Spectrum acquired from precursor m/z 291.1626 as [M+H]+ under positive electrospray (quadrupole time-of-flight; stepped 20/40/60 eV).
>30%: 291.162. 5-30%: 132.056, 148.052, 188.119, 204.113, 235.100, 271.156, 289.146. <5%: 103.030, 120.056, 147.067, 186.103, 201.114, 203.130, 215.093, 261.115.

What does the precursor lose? FH (hydrogen fluoride) to 271.156
Neutral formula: C15H19FN4O
Substructure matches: pyridine; piperidine
Propose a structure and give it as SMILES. n1c(-c2ccc(N3CCCCC3)nc2)noc1C(C)(C)F
